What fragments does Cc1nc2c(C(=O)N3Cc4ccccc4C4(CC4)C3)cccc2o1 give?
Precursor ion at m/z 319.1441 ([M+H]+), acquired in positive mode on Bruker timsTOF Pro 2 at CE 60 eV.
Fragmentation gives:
large (above 30% of base peak): [91.0181,106.0291,132.0451,160.0402]
medium (5-30%): [77.0385,78.0339,104.0499,128.0626]
small (below 5%): [63.0234,115.0547,117.0213,127.0549]
